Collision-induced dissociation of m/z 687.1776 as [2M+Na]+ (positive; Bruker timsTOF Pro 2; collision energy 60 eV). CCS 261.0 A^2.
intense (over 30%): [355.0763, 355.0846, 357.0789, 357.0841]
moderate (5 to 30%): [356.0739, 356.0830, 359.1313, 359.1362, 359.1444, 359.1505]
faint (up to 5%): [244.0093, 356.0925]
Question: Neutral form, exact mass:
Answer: 332.0928
Question: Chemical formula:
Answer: C17H17ClN2O3
